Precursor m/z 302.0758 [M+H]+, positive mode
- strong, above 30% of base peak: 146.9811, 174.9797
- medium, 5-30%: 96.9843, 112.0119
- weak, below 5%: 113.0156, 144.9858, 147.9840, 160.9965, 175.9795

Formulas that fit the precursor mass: C15H12FN3OS (0.0 ppm), C7H14ClF2N7S (-0.9 ppm), C14H14ClF2NO2 (+1.4 ppm), C11H21Cl2NO2S (+5.0 ppm), C15H7N7O (-8.9 ppm); 49 CHNOPSFCl formulas within 10 ppm. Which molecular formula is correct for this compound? C14H14ClF2NO2. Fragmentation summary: 146.9811 C6H2ClF2+, 112.0119 C6H2F2+. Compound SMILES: O=C(c1cc(F)c(Cl)cc1F)N1CCCC2CC21CO. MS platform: Bruker timsTOF Pro 2. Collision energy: 60 eV.
